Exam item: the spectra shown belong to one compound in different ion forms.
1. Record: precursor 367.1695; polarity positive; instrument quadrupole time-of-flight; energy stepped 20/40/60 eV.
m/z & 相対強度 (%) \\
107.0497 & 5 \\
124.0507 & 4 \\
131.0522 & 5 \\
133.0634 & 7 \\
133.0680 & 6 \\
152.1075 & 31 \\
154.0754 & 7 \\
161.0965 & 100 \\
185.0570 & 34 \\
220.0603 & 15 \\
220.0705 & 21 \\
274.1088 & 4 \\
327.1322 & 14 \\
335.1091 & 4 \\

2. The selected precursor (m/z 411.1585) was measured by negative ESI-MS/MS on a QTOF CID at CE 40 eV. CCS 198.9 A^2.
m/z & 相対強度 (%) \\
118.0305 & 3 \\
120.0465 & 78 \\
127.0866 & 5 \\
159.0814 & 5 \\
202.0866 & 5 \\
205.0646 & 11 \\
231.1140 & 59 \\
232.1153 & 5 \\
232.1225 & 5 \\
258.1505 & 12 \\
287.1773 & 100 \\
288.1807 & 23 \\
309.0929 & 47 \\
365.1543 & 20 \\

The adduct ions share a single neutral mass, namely 366.1622 from 367.1695 as [M+H]+, 366.1603 from 411.1585 as [M+HCOO]-.
{"formula": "C18H26N2O4S", "fragments": "from the [M+H]+ precursor, 161.0965 C11H13O+, 152.1075 C9H14NO+, 124.0507 C7H8O2+, 107.0497 C7H7O+", "smiles": "CC1(C)CC(NC(=O)C2CCCN(S(C)(=O)=O)C2)c2ccccc2O1"}
